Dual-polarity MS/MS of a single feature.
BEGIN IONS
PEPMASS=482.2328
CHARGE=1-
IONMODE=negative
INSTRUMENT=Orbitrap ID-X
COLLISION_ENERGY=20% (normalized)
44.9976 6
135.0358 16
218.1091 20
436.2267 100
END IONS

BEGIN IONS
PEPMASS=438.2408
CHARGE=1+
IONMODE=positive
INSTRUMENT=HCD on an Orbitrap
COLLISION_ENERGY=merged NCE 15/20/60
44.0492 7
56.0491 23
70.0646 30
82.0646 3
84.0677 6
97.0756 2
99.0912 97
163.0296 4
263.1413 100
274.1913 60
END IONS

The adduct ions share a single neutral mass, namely 437.2346 from 482.2328 as [M+HCOO]-, 437.2335 from 438.2408 as [M+H]+.
Molecular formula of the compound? C23H28FN7O. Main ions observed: from the [M+HCOO]- precursor, 436.2267 C23H27FN7O-. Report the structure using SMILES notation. CC(C)(C)c1ccc(NC(=O)N2CCN(Cc3nnnn3-c3ccc(F)cc3)CC2)cc1.
